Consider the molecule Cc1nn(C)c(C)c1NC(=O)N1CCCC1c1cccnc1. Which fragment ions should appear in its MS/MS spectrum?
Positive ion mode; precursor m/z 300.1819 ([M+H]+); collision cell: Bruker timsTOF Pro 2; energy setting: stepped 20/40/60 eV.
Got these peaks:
80.0498:70 83.0607:67 106.0656:28 109.0767:41 110.0839:30 117.0583:43 130.0658:44 132.0815:53 137.0592:44 149.1082:280 152.0828:999 300.1825:421
CCS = 174.3
